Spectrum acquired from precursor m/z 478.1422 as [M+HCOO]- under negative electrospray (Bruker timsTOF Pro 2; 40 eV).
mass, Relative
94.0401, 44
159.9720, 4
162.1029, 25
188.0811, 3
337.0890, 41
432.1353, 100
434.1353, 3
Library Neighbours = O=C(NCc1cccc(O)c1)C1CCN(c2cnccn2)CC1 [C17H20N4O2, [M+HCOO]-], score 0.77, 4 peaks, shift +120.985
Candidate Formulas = C21H25Cl2N5O (+0.9 ppm), C20H25ClN5O2P (+1.3 ppm), C16H31Cl2FN3O3P (-5.6 ppm); 194 CHNOPSFCl formulas within 10 ppm
Formula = C21H25Cl2N5O
Rdbe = 11
Smiles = O=C(NC1CCCN(c2ccc(Cl)cc2Cl)C1)C1CCN(c2cnccn2)CC1
Name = N-[1-(2,4-dichlorophenyl)piperidin-3-yl]-1-(pyrazin-2-yl)piperidine-4-carboxamide
